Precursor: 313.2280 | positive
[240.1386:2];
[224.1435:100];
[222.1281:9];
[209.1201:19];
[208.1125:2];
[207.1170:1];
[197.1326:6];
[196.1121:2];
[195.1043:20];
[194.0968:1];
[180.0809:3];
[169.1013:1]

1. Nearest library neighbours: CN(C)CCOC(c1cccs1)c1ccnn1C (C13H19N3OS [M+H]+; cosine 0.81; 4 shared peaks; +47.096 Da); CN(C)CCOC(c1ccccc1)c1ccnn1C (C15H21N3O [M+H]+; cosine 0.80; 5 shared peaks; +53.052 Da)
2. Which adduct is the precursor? [M+H]+
3. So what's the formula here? C20H28N2O
4. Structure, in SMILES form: CCc1cccc(CC)c1C(OCCN(C)C)c1ccncc1
5. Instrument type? Orbitrap ID-X
6. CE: NCE 30%
